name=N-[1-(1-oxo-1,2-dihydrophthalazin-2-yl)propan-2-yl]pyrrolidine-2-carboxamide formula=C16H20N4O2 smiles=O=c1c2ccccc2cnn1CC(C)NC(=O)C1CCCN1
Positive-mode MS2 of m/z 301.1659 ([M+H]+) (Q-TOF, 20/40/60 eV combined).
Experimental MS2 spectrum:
70.066	11	C4H8N+
132.045	3
147.056	7	C8H7N2O+
159.056	5	C9H7N2O+
187.087	100	C11H11N2O+
204.113	63	C11H14N3O+
301.166	53	C16H21N4O2+
CCS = 169.6
